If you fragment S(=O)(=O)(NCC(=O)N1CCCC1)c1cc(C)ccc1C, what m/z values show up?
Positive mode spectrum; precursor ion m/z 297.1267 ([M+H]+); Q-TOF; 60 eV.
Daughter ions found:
70.065/3 C4H8N+,72.081/8 C4H10N+,77.039/100 C6H5+,79.054/70,91.055/3 C7H7+,98.061/3 C5H8NO+,103.054/52 C8H7+,105.070/72 C8H9+
